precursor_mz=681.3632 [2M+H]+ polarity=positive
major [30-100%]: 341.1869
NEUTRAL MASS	340.1787
FORMULA	C20H24N2O3
FRAGMENTS	341.1869 C20H25N2O3+
INSTRUMENT	Bruker timsTOF Pro 2
COLLISION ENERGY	40 eV
CCS	261.1
